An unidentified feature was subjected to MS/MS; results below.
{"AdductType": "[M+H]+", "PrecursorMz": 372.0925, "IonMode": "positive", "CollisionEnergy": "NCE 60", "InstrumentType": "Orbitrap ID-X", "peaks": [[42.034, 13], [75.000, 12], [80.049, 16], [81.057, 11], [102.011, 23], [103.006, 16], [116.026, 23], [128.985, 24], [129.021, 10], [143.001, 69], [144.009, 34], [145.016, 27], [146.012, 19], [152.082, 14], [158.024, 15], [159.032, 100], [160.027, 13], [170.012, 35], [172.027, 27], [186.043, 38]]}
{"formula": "C16H16ClF2N3O3", "smiles": "COc1ncc(Cl)c(N2CCOC(c3ccc(OC(F)F)cc3)C2)n1"}
